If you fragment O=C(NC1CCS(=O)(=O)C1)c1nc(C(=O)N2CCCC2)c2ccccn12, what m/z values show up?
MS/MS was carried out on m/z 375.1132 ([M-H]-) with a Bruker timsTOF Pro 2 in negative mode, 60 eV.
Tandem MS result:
strong (>30%): 116.0380 [C7H4N2-] 117.0459 [C7H5N2-] 214.0993 [C12H12N3O-]
medium (5-30%): 115.0300 [C7H3N2-] 118.0304 143.0256 [C8H3N2O-]
weak (<5%): 63.9626 [O2S-] 78.9857 [CH3O2S-] 142.0414 [C8H4N3-] 144.0352 145.0404 [C8H5N2O-] 186.0672 [C10H8N3O-]
CCS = 194.7
